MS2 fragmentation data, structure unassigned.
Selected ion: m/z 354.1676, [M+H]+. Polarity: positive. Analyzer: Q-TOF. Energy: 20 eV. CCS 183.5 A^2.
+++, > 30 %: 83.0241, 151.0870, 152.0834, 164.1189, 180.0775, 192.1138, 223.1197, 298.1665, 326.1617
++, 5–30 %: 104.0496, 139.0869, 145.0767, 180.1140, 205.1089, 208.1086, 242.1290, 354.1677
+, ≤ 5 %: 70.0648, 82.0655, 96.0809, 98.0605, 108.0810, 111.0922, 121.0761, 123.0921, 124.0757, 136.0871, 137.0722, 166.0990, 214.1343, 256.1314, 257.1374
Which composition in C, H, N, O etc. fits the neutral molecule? C17H19N7O2
Inferred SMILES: Cc1noc(C2CCCN2C(=O)C(C)n2nnc(-c3ccccc3)n2)n1
